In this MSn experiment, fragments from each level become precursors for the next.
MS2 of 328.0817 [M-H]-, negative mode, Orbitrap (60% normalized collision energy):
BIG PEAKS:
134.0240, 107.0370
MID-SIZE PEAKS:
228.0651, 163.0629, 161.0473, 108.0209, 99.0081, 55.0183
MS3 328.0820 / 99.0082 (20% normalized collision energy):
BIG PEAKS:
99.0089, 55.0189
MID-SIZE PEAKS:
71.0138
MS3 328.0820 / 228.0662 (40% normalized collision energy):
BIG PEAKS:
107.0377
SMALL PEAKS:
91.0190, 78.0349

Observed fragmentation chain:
C17H14NO6-, minus C13H11NO3 gives C4H3O3-
C17H14NO6-, minus C4H4O3 gives C13H10NO3-
Q: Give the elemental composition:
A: C17H15NO6
Q: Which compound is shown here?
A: 4-[4-(1,3-benzodioxol-5-yloxy)anilino]-4-oxobutanoic acid
Q: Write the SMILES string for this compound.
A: O=C(O)CCC(=O)Nc1ccc(Oc2ccc3c(c2)OCO3)cc1
